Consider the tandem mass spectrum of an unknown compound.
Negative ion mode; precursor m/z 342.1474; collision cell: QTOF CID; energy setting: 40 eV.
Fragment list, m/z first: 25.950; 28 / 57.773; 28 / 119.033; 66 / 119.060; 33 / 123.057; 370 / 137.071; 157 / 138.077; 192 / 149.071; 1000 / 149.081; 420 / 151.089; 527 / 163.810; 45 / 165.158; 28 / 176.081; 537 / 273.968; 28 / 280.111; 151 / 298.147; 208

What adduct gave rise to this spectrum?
[M-H]-
Empirical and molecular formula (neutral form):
C18H21N3O4
Molecular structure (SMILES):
COCc1ncc2c(n1)CCN(C(C(=O)O)c1cccc(OC)c1)C2
